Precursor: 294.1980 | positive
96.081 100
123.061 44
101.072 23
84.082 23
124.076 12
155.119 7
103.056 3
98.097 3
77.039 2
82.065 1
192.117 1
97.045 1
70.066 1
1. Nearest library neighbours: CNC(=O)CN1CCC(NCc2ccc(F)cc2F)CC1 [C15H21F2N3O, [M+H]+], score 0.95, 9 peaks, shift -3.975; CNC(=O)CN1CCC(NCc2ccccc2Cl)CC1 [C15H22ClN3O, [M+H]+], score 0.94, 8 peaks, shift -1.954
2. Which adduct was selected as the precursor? [M+H]+
3. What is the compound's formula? C16H24FN3O
4. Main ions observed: 124.076 C7H10NO+, 123.061 C8H8F+, 101.072 C4H9N2O+, 96.081 C6H10N+, 84.082 C5H10N+
5. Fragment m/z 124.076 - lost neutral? C9H15FN2
6. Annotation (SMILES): CNC(=O)CN1CCC(NCc2ccc(C)c(F)c2)CC1
7. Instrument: Bruker timsTOF Pro 2
8. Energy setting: 40 eV
9. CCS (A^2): 171.0
